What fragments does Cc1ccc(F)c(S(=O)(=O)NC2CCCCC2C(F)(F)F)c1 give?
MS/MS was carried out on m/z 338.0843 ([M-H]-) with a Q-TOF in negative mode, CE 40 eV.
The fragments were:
strong (>30%): 109.046 188.015 188.018 338.083
medium (5-30%): 109.049 173.006
